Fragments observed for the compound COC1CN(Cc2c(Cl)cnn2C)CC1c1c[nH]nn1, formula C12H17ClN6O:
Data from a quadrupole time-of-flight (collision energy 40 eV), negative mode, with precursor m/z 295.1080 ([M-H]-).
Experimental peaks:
strong (above 30% of base peak): m/z 107.0490; 108.0563 [C5H6N3-]; 135.0676 [C6H7N4-]
medium (5-30%): m/z 92.0501 [C6H6N-]; 104.0376 [C6H4N2-]; 109.0280; 115.0070 [C4H4ClN2-]; 120.0567 [C6H6N3-]; 124.0516 [C5H6N3O-]; 133.0519 [C6H5N4-]; 134.0599; 295.1083 [C12H16ClN6O-]
weak (below 5%): m/z 87.9957; 91.0298 [C5H3N2-]; 93.0451 [C5H5N2-]; 117.0452 [C7H5N2-]; 118.0404 [C6H4N3-]; 129.0227 [C5H6ClN2-]; 147.0673 [C7H7N4-]; 263.0816 [C11H12ClN6-]
